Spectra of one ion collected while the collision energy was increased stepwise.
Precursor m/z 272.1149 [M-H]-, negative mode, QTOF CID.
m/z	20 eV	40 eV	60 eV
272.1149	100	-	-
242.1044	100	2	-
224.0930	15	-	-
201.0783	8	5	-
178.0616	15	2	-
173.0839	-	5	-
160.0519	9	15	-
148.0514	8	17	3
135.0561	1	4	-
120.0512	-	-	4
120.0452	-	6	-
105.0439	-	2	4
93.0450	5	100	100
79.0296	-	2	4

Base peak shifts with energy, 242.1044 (C12H12N5O-) first, then 93.0450 (C5H5N2-) at the top of the ramp.
{"fragments": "242.1044 C12H12N5O-; 224.0930 C12H10N5-; 178.0616 C8H8N3O2-; 160.0519 C8H6N3O-; 148.0514 C7H6N3O-; 93.0450 C5H5N2-", "formula": "C13H15N5O2", "smiles": "Cc1nnccc1C(=O)NC1CCOC1c1ccn[nH]1"}
